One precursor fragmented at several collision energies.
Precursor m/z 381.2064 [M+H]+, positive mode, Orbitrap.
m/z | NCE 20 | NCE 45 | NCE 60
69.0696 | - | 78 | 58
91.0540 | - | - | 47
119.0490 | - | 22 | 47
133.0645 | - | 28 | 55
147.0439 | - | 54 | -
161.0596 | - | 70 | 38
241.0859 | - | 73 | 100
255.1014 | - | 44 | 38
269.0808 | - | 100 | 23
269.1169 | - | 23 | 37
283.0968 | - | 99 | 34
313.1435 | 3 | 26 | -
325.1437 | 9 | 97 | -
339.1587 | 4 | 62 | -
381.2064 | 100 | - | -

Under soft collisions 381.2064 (C24H29O4+) leads; under hard collisions 241.0859 (C15H13O3+) leads.
- What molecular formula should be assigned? C24H28O4
- Based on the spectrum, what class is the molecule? Coumarins and derivatives / Pyranocoumarins
- Enter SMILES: Oc1c2c(c(C(C)(C)C=C)c3oc(=O)c(C(C)(C)C=C)cc13)OC(C)(C)C=C2
- Chemical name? Clausarin
- Typical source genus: Citrus
